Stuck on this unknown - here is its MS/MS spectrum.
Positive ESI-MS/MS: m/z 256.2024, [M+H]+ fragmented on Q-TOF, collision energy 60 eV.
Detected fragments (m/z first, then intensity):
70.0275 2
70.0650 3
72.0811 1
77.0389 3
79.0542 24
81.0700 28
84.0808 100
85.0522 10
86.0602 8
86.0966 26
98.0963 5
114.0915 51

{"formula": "C13H25N3O2", "name": "N-[(1R,2R)-2-aminocyclohexyl]-4-ethylmorpholine-2-carboxamide", "smiles": "CCN1CCOC(C(=O)NC2CCCCC2N)C1"}
